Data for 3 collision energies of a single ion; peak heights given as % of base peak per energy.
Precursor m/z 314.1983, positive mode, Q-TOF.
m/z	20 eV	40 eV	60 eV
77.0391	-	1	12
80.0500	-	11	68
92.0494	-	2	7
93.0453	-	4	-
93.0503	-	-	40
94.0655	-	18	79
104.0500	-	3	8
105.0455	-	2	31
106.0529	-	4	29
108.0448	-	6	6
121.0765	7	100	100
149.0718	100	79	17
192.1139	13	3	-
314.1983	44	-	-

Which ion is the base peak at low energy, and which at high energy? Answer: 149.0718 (C8H9N2O+) and 121.0765 (C7H9N2+), respectively.
Adduct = [M+H]+
Formula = C17H23N5O
Smiles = n1c(C2CC2)c(C(=O)N2CCC(Cc3ncc[nH]3)CC2)cn1C
